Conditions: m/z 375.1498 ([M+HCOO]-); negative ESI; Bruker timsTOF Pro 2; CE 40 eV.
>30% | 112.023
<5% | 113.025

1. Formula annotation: C17H22N4OS
2. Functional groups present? tertiary amine, urea, pyridine, pyrrolidine, thiophene
3. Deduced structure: Cc1cscc1NC(=O)NCC1CCN(C)C1c1cccnc1
4. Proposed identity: 3-{[(2R,3S)-1-methyl-2-(pyridin-3-yl)pyrrolidin-3-yl]methyl}-1-(4-methylthiophen-3-yl)urea
